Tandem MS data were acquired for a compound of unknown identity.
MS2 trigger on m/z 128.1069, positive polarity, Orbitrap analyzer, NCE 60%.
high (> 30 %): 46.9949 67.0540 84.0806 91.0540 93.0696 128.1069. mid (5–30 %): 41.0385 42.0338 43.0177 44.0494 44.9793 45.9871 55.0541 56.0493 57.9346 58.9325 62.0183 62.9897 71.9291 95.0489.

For [M+H]+ the neutral molecule weighs 128.1069 - 1.0073 = 127.0996.
A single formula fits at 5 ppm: C7H13NO (-0.7 ppm; RDBE 2).
Main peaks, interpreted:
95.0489 C6H7O+, loss of CH7N
93.0696 C7H9+, loss of H5NO
84.0806 C5H10N+, loss of C2H4O; tetrahydropyridinium (piperidine type)
67.0540 C5H7+, loss of C2H7NO
56.0493 C3H6N+, loss of C4H8O
55.0541 C4H7+, loss of C3H7NO
44.0494 C2H6N+, loss of C5H8O
42.0338 C2H4N+, loss of C5H10O
41.0385 C3H5+, loss of C4H9NO
Answer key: Nortropine (C7H13NO); SMILES OC1CC2CCC(C1)N2
Which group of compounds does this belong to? Tropane alkaloids
Which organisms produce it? Morus alba, Forsythia koreana
